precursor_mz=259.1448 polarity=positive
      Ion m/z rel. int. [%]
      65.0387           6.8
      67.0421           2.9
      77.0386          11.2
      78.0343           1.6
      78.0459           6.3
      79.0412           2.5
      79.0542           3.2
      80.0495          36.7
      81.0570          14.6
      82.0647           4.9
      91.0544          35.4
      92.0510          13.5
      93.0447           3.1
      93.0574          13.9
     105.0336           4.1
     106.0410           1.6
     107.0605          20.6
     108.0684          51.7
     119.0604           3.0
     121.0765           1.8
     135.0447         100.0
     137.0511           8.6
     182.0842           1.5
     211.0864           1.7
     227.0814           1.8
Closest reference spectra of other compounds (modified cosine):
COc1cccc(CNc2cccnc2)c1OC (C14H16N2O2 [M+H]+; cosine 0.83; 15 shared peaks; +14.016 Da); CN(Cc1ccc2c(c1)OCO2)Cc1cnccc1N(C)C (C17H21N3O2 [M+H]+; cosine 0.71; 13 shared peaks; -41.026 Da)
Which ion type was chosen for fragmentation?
[M+H]+
What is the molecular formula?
C15H18N2O2
Precursor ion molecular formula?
C15H19N2O2+
Identify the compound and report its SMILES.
COc1cccc(CNc2cccnc2C)c1OC
MS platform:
Bruker timsTOF Pro 2
Energy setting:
60 eV
Collision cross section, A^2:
160.9
